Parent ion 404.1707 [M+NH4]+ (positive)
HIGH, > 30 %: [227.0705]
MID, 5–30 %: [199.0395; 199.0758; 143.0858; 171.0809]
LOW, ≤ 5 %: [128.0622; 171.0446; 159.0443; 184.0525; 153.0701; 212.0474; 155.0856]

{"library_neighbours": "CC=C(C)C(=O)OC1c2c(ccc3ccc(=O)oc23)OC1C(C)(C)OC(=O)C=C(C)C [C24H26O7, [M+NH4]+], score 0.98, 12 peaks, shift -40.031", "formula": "C21H22O7", "precursor_ion": "C21H26NO7+", "fragments": "227.0705 C14H11O3+, 199.0758 C13H11O2+, 199.0395 C12H7O3+, 171.0809 C12H11O+, 171.0446 C11H7O2+, 159.0443 C10H7O2+", "smiles": "CC=C(C)C(=O)OC1C(OC(C)=O)c2c(ccc3ccc(=O)oc23)OC1(C)C", "name": "DL-Praeruptorin A", "reported_from": "Peucedanum japonicum", "instrument": "Orbitrap ID-X", "collision_energy": "NCE 15/20/60 merged"}
